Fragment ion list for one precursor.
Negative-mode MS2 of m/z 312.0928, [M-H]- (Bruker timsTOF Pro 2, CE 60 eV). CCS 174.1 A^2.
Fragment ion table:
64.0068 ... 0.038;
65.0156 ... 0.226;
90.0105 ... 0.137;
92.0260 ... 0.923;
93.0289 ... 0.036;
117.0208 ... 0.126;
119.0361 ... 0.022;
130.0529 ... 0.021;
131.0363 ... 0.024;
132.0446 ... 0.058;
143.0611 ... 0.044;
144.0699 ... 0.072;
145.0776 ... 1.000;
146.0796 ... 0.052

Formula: C15H15N5OS
Smiles: Cc1ccc(NC(=O)CSc2ncc(C#N)c(N)n2)cc1C
